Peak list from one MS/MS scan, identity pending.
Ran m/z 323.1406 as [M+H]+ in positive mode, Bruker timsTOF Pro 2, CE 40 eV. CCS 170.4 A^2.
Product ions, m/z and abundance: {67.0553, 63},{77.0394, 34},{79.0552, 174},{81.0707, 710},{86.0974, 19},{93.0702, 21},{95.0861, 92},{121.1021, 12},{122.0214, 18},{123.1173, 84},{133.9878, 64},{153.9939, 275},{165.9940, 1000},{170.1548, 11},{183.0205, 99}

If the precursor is [M+H]+, then M = 323.1406 - 1.0073 = 322.1333 Da.
Even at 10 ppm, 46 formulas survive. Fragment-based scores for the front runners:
C16H19FN2O4 +1.4 ppm, 99%
C14H21F3N2OS +2.0 ppm, 100%
C12H24ClN4O2P +2.4 ppm, 99%
C11H20ClFN6O2 +4.0 ppm, 100%
C14H19ClN6O +7.6 ppm, 100%
On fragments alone C14H21F3N2OS and C14H19ClN6O are a draw. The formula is C14H21F3N2OS (+2.0 ppm, RDBE 4).
Identify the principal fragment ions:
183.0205 C5H6F3N2S+, loss of C9H16O
165.9940 C5H3F3NS+, loss of C9H19NO
153.9939 C4H3F3NS+, loss of C10H19NO
95.0861 C7H11+, loss of C7H11F3N2OS
81.0707 C6H9+, loss of C8H13F3N2OS
Pretty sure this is {1-[2-methyl-1-({[4-(trifluoromethyl)-1,3-thiazol-2-yl]methyl}amino)propyl]cyclobutyl}methanol, C14H21F3N2OS, SMILES CC(C)C(NCc1nc(C(F)(F)F)cs1)C1(CO)CCC1.
